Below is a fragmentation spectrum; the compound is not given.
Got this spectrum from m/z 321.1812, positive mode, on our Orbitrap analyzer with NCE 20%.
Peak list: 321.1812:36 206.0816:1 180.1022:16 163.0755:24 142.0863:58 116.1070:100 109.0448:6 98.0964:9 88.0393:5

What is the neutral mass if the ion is [M+H]+? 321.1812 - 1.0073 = 320.1739 Da.
Accurate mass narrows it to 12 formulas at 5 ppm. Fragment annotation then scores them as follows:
C17H24N2O4 +1.0 ppm, 97%
C10H24N8O2S -1.2 ppm, 86%
C12H25ClN6O2 +3.7 ppm, 79%
C11H25N6O3P +4.2 ppm, 86%
We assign C17H24N2O4, which fits the MS/MS peaks best (+1.0 ppm; RDBE = 7).
Peak-by-peak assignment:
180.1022 C10H14NO2+, loss of C7H11NO2
163.0755 C10H11O2+, loss of C7H14N2O2
142.0863 C7H12NO2+, loss of C10H13NO2
116.1070 C6H14NO+, loss of C11H11NO3
98.0964 C6H12N+, loss of C11H13NO4
ID: O=C(NCCc1ccc2c(c1)OCCO2)N1CCCC(CO)C1  FORMULA: C17H24N2O4
